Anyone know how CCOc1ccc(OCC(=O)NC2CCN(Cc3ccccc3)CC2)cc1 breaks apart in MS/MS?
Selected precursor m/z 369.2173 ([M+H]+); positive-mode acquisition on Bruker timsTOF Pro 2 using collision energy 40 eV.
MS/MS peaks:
# m/z	RA	assignment
82.065	178	C5H8N+
84.081	34	C5H10N+
91.055	1000	C7H7+
106.066	40	C7H8N+
120.082	21	C8H10N+
174.129	200	C12H16N+
369.216	25	C22H29N2O3+
